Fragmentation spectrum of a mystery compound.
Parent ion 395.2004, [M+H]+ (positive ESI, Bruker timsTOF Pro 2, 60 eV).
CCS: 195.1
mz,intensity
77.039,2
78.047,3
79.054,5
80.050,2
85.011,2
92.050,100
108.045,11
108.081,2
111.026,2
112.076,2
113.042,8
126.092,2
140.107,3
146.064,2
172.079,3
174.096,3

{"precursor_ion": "C20H31N2O4S+", "fragments": "108.045 C6H6NO+, 92.050 C6H6N+, 79.054 C6H7+, 78.047 C6H6+", "formula": "C20H30N2O4S", "rdbe": "7", "smiles": "CCC(C)(CO)C(=O)N1CCOC2(CCS(=O)(=Nc3ccccc3)CC2)C1"}
